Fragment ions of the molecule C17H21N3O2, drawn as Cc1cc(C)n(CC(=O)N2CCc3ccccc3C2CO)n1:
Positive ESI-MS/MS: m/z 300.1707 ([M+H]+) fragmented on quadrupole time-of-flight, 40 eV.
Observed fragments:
Strong [> 30 %]	109.0763 / 129.0703 / 146.0969
Medium [5–30 %]	117.0704 / 131.0735 / 128.0626 / 144.0817 / 174.0920 / 119.0865
Weak [≤ 5 %]	127.0550 / 130.0657 / 82.0654 / 79.0547 / 155.0818 / 158.0967 / 115.0547
